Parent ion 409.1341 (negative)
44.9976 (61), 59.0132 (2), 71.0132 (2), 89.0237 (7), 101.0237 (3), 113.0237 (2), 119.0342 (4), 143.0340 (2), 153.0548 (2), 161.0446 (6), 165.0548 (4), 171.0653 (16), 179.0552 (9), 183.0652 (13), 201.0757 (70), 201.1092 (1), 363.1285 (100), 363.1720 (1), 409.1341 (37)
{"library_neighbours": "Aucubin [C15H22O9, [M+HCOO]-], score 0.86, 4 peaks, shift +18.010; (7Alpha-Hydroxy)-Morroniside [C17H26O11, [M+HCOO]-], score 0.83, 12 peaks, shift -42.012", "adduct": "[M+HCOO]-", "candidate_formulas": "C21H26Cl2O (-0.5 ppm), C17H21FN4O2S (-2.8 ppm), C15H24O10 (-2.9 ppm), C16H26Cl2F4 (+3.1 ppm); 51 CHNOPSFCl formulas within 5 ppm", "formula": "C15H24O10", "fragments": "363.1285 C15H23O10-; 201.0757 C9H13O5-; 183.0652 C9H11O4-; 171.0653 C8H11O4-; 44.9976 CHO2-", "smiles": "OCC1OC(OC2OCCC3C(O)C4OC4(CO)C23)C(O)C(O)C1O", "name": "Dihydrocatalpol", "instrument": "Orbitrap ID-X", "collision_energy": "NCE 15%"}
